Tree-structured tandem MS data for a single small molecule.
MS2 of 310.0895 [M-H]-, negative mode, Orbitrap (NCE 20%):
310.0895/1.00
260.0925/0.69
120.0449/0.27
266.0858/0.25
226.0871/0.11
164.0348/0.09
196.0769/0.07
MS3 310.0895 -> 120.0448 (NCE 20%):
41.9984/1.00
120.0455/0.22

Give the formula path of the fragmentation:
C15H14F2NO4- -(C8H8F2O3)-> C7H6NO-
FORMULA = C15H15F2NO4
SMILES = O=C(O)c1cccc(C(=O)NCC23OCCCC2C3(F)F)c1
